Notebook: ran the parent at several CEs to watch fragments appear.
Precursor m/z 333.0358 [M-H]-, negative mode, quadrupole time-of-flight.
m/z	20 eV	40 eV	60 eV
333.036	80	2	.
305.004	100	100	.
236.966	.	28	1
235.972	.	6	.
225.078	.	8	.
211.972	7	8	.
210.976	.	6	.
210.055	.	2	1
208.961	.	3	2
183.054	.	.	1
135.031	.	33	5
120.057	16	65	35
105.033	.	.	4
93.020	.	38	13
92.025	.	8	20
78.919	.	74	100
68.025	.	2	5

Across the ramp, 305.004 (C12H10BrN4O-) is the base peak at the low end and 78.919 (Br-) at the high end.
Assign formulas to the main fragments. 305.004 C12H10BrN4O-; 135.031 C5H3N4O-; 120.057 C6H6N3-; 93.020 C3HN4-; 92.025 C4H2N3-; 78.919 Br-
What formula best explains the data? C14H15BrN4O
Best-matching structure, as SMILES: Cc1ccc(C(=O)NC2(c3nnc[nH]3)CCC2)cc1Br
